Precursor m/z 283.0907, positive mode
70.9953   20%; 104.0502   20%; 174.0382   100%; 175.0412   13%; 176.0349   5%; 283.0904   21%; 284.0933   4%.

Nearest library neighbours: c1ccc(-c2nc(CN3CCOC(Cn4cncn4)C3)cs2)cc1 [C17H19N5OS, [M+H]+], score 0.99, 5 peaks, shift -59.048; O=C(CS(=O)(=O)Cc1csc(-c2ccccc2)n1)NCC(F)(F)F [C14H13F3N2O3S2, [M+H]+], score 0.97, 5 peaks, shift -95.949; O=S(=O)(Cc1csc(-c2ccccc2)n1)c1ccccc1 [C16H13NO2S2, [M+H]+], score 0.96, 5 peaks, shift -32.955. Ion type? [M+H]+. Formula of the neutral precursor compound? C16H14N2OS. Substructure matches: benzene ring; pyridine; thiazole. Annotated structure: Cc1ccc(OCc2csc(-c3ccccc3)n2)nc1. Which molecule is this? 5-methyl-2-[(2-phenyl-1,3-thiazol-4-yl)methoxy]pyridine. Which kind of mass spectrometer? Bruker timsTOF Pro 2. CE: 20/40/60 eV combined. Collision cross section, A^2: 162.9.
